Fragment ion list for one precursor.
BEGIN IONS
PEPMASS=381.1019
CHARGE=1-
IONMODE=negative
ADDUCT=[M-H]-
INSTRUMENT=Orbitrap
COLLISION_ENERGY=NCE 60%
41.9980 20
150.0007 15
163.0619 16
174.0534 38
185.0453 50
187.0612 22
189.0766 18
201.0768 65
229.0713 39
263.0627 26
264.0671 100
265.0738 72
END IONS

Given [M-H]-, one obtains M = 381.1019 + 1.0073 = 382.1092 Da.
Against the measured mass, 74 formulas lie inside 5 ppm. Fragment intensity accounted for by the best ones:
C15H22F3N2O2PS 0.0 ppm, 97%
C13H19N8O2PS +0.6 ppm, 100%
C16H16F2N4O5 +0.8 ppm, 97%
C12H15FN10O2S +2.0 ppm, 100%
C19H18N4O3S -2.1 ppm, 100%
Candidate C19H18N4O3S preferred (-2.1 ppm, RDBE 13); candidates such as C13H19N8O2PS achieve the same coverage only with more heteroatom kinds.
Formulas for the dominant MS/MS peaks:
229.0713 C11H9N4O2-, loss of C8H8OS
201.0768 C10H9N4O-, loss of C9H8O2S
189.0766 C9H9N4O-, loss of C10H8O2S
187.0612 C9H7N4O-, loss of C10H10O2S
185.0453 C9H5N4O-, loss of C10H12O2S
174.0534 C8H6N4O-, loss of C11H11O2S
163.0619 C7H7N4O-, loss of C12H10O2S
41.9980 CNO-, loss of C18H17N3O2S; cyanate
Observed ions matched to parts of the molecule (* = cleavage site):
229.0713 *Nc1nn(C)c2c1C(c1ccco1)CC(=O)N2
163.0619 *Nc1nn(C)c2c1C(*)CC(=O)N2
So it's CSc1ccccc1C(=O)Nc1nn(C)c2c1C(c1ccco1)CC(=O)N2, which fits C19H18N4O3S.
